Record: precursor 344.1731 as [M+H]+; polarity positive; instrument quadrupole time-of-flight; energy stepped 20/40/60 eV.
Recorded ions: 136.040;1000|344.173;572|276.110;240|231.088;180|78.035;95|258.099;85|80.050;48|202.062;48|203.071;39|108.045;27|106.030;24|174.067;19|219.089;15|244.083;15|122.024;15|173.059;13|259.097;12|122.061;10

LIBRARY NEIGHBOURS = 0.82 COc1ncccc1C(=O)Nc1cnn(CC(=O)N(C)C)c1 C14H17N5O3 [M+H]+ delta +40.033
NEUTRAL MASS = 343.1644
FORMULA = C17H21N5O3
FRAGMENTS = 276.110 C12H14N5O3+; 258.099 C12H12N5O2+; 231.088 C11H11N4O2+; 136.040 C7H6NO2+; 78.035 C5H4N+
RDBE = 10
SMILES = COc1ncccc1C(=O)Nc1cnn(CC(=O)NC2CCCC2)c1
NAME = N-{1-[(cyclopentylcarbamoyl)methyl]-1H-pyrazol-4-yl}-2-methoxypyridine-3-carboxamide
